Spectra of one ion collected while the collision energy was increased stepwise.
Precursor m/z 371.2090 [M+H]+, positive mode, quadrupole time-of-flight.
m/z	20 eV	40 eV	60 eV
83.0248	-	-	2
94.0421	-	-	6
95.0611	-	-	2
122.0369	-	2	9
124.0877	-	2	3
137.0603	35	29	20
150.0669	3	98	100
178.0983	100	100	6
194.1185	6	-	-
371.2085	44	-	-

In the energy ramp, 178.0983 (C9H12N3O+) starts as the base peak and 150.0669 (C7H8N3O+) ends as it.
1. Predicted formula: C20H26N4O3
2. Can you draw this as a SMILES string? COc1cc(CN(C(=O)Nc2cc(C3CCC3)nn2C)C2CC2)ccc1O
